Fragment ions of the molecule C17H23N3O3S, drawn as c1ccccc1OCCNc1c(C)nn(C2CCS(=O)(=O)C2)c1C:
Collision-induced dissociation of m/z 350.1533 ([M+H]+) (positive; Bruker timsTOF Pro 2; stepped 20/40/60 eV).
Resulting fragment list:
350.154:999 228.081:361 119.016:147 124.088:139 138.103:93 110.072:78 256.112:61 232.145:51 137.096:49 95.061:44 111.079:31 160.044:30
